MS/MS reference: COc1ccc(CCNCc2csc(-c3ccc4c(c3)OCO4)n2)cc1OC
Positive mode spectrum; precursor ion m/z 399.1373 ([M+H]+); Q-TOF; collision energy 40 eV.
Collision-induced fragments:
low abundance (0-5%): m/z 70.9954; 188.0176
less abundant (5-30%): m/z 148.0401; 150.0686; 165.0918
abundant (30-100%): m/z 218.0276
